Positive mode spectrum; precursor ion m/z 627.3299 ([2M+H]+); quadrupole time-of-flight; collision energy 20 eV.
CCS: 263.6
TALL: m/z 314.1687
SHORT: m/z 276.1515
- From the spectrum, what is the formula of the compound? C15H21F2N3O2
- Calculate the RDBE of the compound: 6
- Canonical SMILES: O=C(NCC(F)(F)C1(O)CCCCC1)c1n[nH]c2c1CCC2
